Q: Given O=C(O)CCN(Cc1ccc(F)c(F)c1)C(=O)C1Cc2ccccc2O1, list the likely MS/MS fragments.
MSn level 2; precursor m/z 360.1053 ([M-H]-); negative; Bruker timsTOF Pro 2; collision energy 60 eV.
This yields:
strong (>30%): 119.051
medium (5-30%): 93.034 117.036 145.030 147.048
weak (<5%): 113.023 242.083
CCS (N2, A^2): 194.6
